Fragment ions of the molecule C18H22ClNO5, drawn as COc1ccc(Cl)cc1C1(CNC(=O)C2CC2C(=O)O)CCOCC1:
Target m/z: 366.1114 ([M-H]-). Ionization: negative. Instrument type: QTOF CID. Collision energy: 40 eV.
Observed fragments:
strong (>30%): 222.0697
medium (5-30%): 210.0452 110.0248 192.0580 165.0484 204.0567 225.0694
weak (<5%): 366.1149
